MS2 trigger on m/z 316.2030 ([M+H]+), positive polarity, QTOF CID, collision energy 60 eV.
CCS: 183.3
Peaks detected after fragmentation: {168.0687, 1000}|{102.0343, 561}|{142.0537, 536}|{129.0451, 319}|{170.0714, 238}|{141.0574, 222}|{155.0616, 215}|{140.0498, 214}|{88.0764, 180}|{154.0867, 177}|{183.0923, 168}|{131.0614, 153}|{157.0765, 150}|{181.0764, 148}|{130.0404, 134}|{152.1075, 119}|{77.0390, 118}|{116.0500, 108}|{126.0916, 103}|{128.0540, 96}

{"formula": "C18H25N3O2", "smiles": "c1(C#N)ccc(NCC2(N3CCOCC3)CC(OCC)C2)cc1", "name": "4-({[3-ethoxy-1-(morpholin-4-yl)cyclobutyl]methyl}amino)benzonitrile"}
